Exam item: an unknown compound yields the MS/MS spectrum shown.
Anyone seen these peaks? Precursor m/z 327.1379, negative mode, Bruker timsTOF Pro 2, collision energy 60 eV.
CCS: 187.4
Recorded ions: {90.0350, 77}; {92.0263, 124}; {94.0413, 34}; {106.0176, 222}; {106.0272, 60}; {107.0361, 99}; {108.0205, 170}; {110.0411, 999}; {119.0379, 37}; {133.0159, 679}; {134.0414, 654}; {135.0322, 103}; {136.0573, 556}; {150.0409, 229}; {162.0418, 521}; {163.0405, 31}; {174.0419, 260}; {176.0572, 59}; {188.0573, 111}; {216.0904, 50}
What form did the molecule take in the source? [M-H]-. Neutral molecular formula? C16H17FN6O. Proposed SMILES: O=c1nc(N2CCC(Nc3ccc(F)cc3)CC2)[nH]c2[nH]ncc12.
